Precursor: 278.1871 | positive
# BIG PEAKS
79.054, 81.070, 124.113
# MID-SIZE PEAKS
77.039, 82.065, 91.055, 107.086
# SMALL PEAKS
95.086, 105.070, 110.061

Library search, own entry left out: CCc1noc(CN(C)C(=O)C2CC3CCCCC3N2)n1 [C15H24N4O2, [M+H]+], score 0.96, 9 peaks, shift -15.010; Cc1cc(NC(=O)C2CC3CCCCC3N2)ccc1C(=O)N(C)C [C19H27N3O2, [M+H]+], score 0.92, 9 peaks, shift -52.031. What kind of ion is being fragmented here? [M+H]+. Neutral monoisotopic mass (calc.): 277.1790. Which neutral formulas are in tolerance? C8H23N9S (+0.4 ppm), C15H23N3O2 (+2.9 ppm), C13H28NO3P (-3.1 ppm), C14H28ClNO2 (-3.7 ppm); 8 CHNOPSFCl formulas within 10 ppm. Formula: C15H23N3O2. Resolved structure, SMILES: CCc1cc(CNC(=O)C2CC3CCCCC3N2)on1. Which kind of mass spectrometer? Bruker timsTOF Pro 2. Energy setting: 60 eV. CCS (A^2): 170.5.
